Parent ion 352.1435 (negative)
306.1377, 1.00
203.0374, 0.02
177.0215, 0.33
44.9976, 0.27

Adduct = [M+HCOO]-
Neutral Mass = 307.1451
Formula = C16H22ClN3O
Rdbe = 7
Smiles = CC(CCCNCCO)Nc1ccnc2cc(Cl)ccc12
Name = Cletoquine
Instrument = Orbitrap ID-X
Collision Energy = stepped or merged NCE 15/20/60
